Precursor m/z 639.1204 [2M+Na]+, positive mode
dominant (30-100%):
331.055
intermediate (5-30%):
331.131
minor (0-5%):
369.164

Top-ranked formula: C14H16N2O2S2. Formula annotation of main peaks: 331.055 C14H16N2NaO2S2+. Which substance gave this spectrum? 4-(2-cyclopentyl-1,3-thiazol-4-yl)benzene-1-sulfonamide. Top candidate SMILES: NS(=O)(=O)c1ccc(-c2csc(C3CCCC3)n2)cc1. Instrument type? Bruker timsTOF Pro 2. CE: 40 eV. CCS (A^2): 254.7.
